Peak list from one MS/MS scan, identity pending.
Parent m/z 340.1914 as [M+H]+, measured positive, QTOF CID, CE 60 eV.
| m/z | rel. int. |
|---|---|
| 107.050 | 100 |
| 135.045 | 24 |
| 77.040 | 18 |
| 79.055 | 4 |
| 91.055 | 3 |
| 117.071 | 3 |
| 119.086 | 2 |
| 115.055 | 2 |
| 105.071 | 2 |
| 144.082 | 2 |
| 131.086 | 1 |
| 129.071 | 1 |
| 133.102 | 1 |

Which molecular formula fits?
C21H25NO3
Molecular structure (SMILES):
Cc1ccc(C)c(C2CN(Cc3ccc(C(=O)O)cc3)C(C)CO2)c1
